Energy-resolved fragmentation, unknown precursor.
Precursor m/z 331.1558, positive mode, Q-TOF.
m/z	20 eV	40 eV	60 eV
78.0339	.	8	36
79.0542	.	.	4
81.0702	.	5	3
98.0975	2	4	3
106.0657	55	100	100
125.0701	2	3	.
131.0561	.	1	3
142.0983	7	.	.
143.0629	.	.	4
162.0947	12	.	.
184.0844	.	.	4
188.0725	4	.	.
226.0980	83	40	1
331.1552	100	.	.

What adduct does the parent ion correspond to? [M+H-H2O]+. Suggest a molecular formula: C20H20N4O2. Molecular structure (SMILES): c1(NCCc2ccccn2)ccccc1NC(=O)c1c[nH]c(C)cc1=O. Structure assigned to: 6-methyl-4-oxo-N-(2-{[2-(pyridin-2-yl)ethyl]amino}phenyl)-1,4-dihydropyridine-3-carboxamide.
